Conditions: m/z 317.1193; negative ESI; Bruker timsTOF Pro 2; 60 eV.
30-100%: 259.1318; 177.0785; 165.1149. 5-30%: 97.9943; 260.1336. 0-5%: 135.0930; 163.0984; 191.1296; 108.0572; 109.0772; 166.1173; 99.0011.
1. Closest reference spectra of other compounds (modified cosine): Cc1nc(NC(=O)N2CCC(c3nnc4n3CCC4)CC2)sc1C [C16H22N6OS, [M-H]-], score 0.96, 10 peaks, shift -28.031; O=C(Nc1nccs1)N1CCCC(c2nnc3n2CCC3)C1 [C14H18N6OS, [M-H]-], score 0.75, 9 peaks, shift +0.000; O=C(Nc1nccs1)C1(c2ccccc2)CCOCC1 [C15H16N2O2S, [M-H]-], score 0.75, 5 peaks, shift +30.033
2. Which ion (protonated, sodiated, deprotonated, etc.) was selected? [M-H]-
3. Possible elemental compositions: C14H24ClN2O2P (+0.6 ppm), C14H18N6OS (+0.9 ppm), C11H19FN6O2S (-2.7 ppm), C12H20FN4O3P (+2.7 ppm), C11H19ClF4N4 (+9.9 ppm); 52 CHNOPSFCl formulas within 10 ppm
4. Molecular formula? C14H18N6OS
5. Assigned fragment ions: 177.0785 C8H9N4O-; 165.1149 C8H13N4-; 97.9943 C3H2N2S-
6. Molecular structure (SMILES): O=C(Nc1nccs1)N1CCC(c2nnc3n2CCC3)CC1
7. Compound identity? 4-{5H,6H,7H-pyrrolo[2,1-c][1,2,4]triazol-3-yl}-N-(1,3-thiazol-2-yl)piperidine-1-carboxamide
